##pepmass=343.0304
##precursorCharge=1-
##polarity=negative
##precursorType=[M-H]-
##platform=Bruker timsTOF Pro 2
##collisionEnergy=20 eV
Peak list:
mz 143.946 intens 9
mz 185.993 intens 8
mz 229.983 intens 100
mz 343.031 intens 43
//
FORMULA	C13H17BrN2O4
PRECURSOR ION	C13H16BrN2O4-
FRAGMENTS	185.993 C7H9BrN-; 143.946 C4H3BrN-
SMILES	CC(C)n1cc(Br)cc1C(=O)N1CCOCC1C(=O)O
